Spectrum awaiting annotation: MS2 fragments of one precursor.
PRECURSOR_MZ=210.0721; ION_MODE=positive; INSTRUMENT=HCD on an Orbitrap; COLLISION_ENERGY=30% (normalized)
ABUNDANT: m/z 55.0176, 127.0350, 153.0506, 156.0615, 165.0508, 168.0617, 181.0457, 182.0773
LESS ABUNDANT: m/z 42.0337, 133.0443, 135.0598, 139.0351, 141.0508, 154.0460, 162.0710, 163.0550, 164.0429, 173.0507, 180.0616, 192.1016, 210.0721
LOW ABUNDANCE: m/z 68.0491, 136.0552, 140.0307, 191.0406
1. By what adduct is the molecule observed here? [M+H-H2O]+
2. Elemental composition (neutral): C11H11F2NO2
3. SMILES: O=C(O)C1CNCC1c1ccc(F)cc1F
4. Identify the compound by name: (3S,4R)-4-(2,4-DIFLUOROPHENYL)PYRROLIDINE-3-CARBOXYLIC ACID
